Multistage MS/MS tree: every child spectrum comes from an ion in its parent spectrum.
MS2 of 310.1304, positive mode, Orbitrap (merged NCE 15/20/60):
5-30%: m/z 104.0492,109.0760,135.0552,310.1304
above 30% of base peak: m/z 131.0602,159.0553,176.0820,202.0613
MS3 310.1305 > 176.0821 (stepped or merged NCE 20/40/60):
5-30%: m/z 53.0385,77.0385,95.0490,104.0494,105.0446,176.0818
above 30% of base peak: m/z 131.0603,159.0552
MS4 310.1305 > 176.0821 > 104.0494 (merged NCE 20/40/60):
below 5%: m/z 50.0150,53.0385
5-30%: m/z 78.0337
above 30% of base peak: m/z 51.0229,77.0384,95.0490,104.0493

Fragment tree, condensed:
C16H16N5O2+ -(C7H6N2O)-> C9H10N3O+
1. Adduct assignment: [M+H]+
2. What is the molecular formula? C16H15N5O2
3. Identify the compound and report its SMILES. O=C(NCc1cccnc1)NCc1nccnc1-c1ccco1
